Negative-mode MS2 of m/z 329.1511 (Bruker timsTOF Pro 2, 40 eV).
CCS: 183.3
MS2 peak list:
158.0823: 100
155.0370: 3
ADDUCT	[M-H]-
NEUTRAL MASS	330.1580
FORMULA	C18H22N2O4
SMILES	Cn1cc(CC(=O)N(CC(=O)O)C2CCOCC2)c2ccccc21
NAME	2-[2-(1-methyl-1H-indol-3-yl)-N-(oxan-4-yl)acetamido]acetic acid
